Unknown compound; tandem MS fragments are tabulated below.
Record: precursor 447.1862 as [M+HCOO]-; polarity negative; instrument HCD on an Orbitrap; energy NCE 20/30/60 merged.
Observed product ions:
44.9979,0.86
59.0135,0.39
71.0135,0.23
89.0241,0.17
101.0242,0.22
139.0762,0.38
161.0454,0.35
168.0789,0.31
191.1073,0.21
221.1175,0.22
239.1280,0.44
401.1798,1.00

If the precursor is [M+HCOO]-, then M = 447.1862 - 44.9982 = 402.1880 Da.
Tolerance 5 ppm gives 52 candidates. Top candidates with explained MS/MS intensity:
C16H22N10O3 +0.9 ppm, 100%
C19H30O9 -2.5 ppm, 100%
C23H30O4S +3.8 ppm, 100%
Parsimony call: C19H30O9 (-2.5 ppm, RDBE 5) beats C16H22N10O3, which covers the fragments equally but needs more heteroatom kinds.
Breaking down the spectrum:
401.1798 C19H29O9-, loss of formic acid from the adduct (CH2O2)
239.1280 C13H19O4-, loss of C7H12O7
139.0762 C8H11O2-, loss of C12H20O9
59.0135 C2H3O2-, loss of C18H28O9; acetate or sugar cross-ring ion
44.9979 CHO2-, loss of C19H30O9
Candidate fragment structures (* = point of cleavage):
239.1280 *OC(C)C=CC1(O)C2(C)COC1(C)CC(=O)C2
139.0762 *C1(C)COC(*)(C)CC(=O)C1
Output: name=Spionoside B; formula=C19H30O9; smiles=C(=CC(C)OC1OC(CO)C(O)C(O)C1O)C1(O)C2(C)COC1(C)CC(=O)C2
Class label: Fatty Acyls / Fatty acyl glycosides
Where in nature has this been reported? Capparis spinosa, Capparis flavicans
